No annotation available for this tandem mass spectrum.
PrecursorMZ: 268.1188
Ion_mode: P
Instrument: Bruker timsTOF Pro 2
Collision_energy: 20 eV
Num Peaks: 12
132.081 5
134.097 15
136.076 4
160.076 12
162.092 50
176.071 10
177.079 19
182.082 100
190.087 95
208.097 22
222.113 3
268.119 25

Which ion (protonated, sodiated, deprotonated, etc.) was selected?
[M+H]+
Losses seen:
C2H4O2 (acetic acid) to 208.097
Which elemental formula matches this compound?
C13H17NO5
Structure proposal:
c1(OCC(=O)O)ccc(NC(=O)C(C)OC)c(C)c1
